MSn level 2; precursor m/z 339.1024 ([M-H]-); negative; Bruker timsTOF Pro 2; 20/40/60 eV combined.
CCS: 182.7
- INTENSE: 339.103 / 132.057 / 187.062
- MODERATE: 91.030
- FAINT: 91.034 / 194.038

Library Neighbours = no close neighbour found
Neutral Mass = 340.1091
Candidate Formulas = C18H17ClN4O (+1.7 ppm), C8H15ClF2N10O (+2.9 ppm), C17H21ClO5 (+5.7 ppm); 82 CHNOPSFCl formulas within 10 ppm
Formula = C18H17ClN4O
Smiles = O=C(NCCc1nnc2ccccn12)C1(c2ccc(Cl)cc2)CC1
